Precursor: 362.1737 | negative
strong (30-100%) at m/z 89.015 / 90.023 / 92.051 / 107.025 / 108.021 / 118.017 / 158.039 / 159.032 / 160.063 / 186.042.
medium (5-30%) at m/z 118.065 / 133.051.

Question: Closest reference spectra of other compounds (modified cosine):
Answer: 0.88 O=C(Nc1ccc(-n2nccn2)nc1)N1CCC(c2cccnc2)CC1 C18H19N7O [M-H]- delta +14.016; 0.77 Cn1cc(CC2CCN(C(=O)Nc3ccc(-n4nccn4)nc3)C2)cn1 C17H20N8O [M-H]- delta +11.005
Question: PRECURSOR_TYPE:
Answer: [M-H]-
Question: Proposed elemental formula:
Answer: C19H21N7O
Question: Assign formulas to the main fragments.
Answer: 186.042 C8H4N5O-; 160.063 C7H6N5-; 118.065 C8H8N-; 92.051 C6H6N-; 90.023 C5H2N2-; 89.015 C5HN2-
Question: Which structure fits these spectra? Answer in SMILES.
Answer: Cc1ccc(C2CCN(C(=O)Nc3ccc(-n4nccn4)nc3)CC2)cn1
Question: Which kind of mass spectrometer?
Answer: Bruker timsTOF Pro 2
Question: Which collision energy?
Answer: 60 eV
Question: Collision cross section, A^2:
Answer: 200.4
